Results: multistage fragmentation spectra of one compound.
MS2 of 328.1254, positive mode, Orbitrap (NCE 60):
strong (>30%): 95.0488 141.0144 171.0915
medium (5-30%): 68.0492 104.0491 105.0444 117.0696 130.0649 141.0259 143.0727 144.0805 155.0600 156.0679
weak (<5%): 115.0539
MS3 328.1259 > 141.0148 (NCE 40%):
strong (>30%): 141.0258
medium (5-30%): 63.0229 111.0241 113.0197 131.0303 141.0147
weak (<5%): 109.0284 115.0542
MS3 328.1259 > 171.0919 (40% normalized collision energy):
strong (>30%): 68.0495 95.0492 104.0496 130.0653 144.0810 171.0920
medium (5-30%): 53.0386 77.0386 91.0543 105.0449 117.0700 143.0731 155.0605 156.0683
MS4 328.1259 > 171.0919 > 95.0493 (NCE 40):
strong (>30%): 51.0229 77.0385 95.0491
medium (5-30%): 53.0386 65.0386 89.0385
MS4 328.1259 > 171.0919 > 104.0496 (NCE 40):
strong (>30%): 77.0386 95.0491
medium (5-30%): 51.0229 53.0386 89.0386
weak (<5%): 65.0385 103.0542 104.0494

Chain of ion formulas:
C18H16F2N3O+ -(C11H13N3)-> C7H3F2O+
C18H16F2N3O+ -(C7H5F2NO)-> C11H11N2+
Question: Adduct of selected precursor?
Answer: [M+H]+
Question: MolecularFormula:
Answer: C18H15F2N3O
Question: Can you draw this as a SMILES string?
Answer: O=C(NCCc1cnn(-c2ccccc2)c1)c1cccc(F)c1F
